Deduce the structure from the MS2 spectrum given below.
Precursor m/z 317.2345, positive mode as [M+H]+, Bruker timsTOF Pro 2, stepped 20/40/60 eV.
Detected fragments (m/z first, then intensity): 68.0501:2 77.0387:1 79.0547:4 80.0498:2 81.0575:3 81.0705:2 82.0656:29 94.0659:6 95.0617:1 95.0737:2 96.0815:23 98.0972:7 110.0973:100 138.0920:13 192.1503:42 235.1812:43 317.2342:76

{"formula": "C18H28N4O", "smiles": "Cc1cnn(CC2CCCCN2Cc2ncc(C(C)(C)C)o2)c1"}
